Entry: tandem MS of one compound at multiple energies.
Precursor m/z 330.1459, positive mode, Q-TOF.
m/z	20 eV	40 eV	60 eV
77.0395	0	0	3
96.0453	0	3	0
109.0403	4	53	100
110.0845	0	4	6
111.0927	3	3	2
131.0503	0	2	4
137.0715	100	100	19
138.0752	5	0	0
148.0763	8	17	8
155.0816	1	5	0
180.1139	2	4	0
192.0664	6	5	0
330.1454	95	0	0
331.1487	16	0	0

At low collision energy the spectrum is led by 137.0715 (C7H9N2O+); at high energy, 109.0403 (C5H5N2O+) takes over.
1. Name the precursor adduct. [M+H]+
2. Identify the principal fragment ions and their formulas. 148.0763 C9H10NO+, 137.0715 C7H9N2O+, 109.0403 C5H5N2O+
3. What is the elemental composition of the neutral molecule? C17H19N3O4
4. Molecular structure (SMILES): CCn1cc(C(=O)N2CCOc3ccccc3C2C(=O)O)c(C)n1
